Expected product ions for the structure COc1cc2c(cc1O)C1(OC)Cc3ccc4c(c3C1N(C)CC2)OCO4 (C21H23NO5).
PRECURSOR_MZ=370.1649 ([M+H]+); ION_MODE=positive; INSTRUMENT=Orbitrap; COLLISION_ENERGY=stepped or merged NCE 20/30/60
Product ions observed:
strong (>30%): 277.0860 [C18H13O3+] 338.1386 [C20H20NO4+] 370.1650 [C21H24NO5+]
medium (5-30%): 189.0698 217.0649 [C16H9O+] 234.0676 [C16H10O2+] 249.0909 [C17H13O2+] 262.0622 [C17H10O3+] 293.0808 [C18H13O4+] 307.0965 [C19H15O4+] 308.1041 [C19H16O4+] 339.1228 [C20H19O5+]
